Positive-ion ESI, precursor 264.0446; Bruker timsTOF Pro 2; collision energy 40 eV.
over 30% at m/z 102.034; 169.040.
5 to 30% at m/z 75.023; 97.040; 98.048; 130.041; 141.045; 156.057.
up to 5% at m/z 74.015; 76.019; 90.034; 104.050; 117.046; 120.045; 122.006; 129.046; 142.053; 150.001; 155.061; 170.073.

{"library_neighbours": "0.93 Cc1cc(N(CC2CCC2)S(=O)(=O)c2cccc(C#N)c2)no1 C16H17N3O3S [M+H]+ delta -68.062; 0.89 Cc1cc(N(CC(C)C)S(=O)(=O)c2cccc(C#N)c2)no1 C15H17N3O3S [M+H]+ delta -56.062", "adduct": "[M+H]+", "candidate_formulas": "C9H14NO4PS (-3.0 ppm), C11H9N3O3S (+3.3 ppm), C7H8F2N5O2P (-4.0 ppm), C8H13ClF3NOS (+5.6 ppm), C7H13F3NO2PS (+6.3 ppm); 38 CHNOPSFCl formulas within 10 ppm", "formula": "C11H9N3O3S", "precursor_ion": "C11H10N3O3S+", "fragments": "102.034 C7H4N+; 98.048 C4H6N2O+; 97.040 C4H5N2O+; 75.023 C6H3+", "groups": "nitrile; sulfonamide; benzene ring", "smiles": "Cc1cc(NS(=O)(=O)c2cccc(C#N)c2)no1"}
